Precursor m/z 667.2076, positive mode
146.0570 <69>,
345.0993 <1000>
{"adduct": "[2M+Na]+", "neutral_mass": "322.1100", "formula": "C14H18N4O3S", "fragments": "345.0993 C14H18N4NaO3S+", "smiles": "n1cnn2c1N(S(=O)(=O)c1ccc(OC)c(C)c1C)CCC2", "instrument": "Bruker timsTOF Pro 2", "collision_energy": "40 eV", "ccs": "253.6"}
